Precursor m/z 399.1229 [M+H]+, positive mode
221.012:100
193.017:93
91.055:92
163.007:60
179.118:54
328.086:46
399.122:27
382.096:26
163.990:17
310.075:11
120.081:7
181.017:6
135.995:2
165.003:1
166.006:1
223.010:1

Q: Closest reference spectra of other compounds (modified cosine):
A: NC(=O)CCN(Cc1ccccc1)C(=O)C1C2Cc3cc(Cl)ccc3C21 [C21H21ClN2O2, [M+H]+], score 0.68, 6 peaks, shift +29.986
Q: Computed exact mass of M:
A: 398.1146
Q: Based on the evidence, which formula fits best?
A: C20H19ClN4O3
Q: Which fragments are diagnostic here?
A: 91.055 = benzyl/tropylium
Q: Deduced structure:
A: NC(=O)CCN(Cc1ccccc1)C(=O)Cn1cnc2cc(Cl)ccc2c1=O
Q: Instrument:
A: Bruker timsTOF Pro 2
Q: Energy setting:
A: stepped 20/40/60 eV
Q: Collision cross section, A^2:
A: 194.4
